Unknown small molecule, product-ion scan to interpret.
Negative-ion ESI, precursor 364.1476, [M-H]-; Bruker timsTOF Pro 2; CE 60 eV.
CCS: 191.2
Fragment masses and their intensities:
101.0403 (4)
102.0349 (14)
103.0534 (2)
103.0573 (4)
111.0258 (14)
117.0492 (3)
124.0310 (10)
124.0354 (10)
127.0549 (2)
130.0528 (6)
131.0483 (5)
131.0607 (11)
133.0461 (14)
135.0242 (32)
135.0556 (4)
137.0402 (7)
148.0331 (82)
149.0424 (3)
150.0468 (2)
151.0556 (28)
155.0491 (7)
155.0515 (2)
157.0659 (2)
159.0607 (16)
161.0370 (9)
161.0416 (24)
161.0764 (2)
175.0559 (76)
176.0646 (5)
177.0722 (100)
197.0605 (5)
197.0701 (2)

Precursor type [M-H]-; M(neutral) = 364.1476 + 1.0073 = 365.1549 Da.
How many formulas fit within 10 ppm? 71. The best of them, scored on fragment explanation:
C14H20FN9S +0.6 ppm, 96%
C11H21F2N9OS -2.5 ppm, 92%
C21H20FN3O2 +2.5 ppm, 97%
C13H19N9O4 -3.1 ppm, 93%
C21H23N3OS -3.6 ppm, 91%
Equal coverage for C21H20FN3O2 and C14H20FN9S in the MS/MS; the formula we report is C21H20FN3O2 (+2.5 ppm, RDBE 13).
Explained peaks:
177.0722 C11H10FO-, loss of C10H9N3O
175.0559 C11H8FO-, loss of C10H11N3O
161.0416 C10H6FO-, loss of C11H13N3O
159.0607 C11H8F-, loss of C10H11N3O2
151.0556 C12H7-, loss of C9H12FN3O2
Substructures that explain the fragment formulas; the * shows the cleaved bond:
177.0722 *C1CC12CCOc1ccc(F)cc12
175.0559 *C1CC12CCOc1ccc(F)cc12
Solution: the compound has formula C21H20FN3O2 and SMILES c1cc2c(cc1F)C1(CCO2)CC1C(=O)NCc1nc2ccccc2n1C.
